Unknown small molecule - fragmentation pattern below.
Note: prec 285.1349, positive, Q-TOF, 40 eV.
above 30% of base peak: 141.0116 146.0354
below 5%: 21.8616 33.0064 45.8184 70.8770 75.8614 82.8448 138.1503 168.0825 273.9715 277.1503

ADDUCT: [M+H]+
NEUTRAL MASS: 284.1273
PRECURSOR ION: C15H17N4O2+
FRAGMENTS: 146.0354 C7H4N3O+
FORMULA: C15H16N4O2
RDBE: 10
GROUPS: amide, alcohol, pyrrolidine, pyrazole
SMILES: O=C(c1cnn2ccncc12)N1CC2CC3CC2C1C3O
